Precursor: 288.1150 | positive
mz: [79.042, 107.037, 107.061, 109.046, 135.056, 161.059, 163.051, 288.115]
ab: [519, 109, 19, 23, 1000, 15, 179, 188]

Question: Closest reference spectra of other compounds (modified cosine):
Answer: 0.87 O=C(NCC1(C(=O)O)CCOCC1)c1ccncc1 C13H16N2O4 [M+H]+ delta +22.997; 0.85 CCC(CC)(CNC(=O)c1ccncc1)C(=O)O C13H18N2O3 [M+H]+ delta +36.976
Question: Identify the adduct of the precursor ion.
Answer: [M+H]+
Question: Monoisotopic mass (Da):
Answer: 287.1070
Question: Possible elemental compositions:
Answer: C8H14FN9S (+0.1 ppm), C15H14FN3O2 (+2.5 ppm), C14H19ClFNO2 (-3.9 ppm), C12H18ClF4N (+4.6 ppm); 29 CHNOPSFCl formulas within 10 ppm
Question: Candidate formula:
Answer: C15H14FN3O2
Question: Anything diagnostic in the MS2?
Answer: 109.046 = fluorobenzyl
Question: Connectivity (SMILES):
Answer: O=C(CNC(=O)c1ccncc1)NCc1cccc(F)c1
Question: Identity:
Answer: N-[(3-fluorophenyl)methyl]-2-[(pyridin-4-yl)formamido]acetamide
Question: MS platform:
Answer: Bruker timsTOF Pro 2
Question: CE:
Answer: 20/40/60 eV combined
Question: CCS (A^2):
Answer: 179.8
